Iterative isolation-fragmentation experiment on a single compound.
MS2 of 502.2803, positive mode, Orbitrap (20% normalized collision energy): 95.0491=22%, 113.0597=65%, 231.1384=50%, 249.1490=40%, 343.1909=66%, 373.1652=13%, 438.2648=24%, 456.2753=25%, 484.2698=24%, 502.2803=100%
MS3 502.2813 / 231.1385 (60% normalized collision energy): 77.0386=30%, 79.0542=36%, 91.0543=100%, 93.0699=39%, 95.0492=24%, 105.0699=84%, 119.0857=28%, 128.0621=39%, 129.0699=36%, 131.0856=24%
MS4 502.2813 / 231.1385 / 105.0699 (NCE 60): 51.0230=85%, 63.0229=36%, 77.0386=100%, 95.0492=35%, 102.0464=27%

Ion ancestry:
C28H40NO7+, minus C13H21NO5 gives C15H19O2+, minus C7H10O2 gives C8H9+
How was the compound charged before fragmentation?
[M+H]+
MolecularFormula:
C28H39NO7
What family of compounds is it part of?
Carboxylic acids and derivatives / Amino acids, peptides, and analogues
Structure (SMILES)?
c1(O)cc2c(c3c1CC1(O3)C(C)CCC3C(C)(C)C(O)C(O)CC31C)CN(C(C(=O)O)C(C)C)C2=O
It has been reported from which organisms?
Stachybotrys chartarum
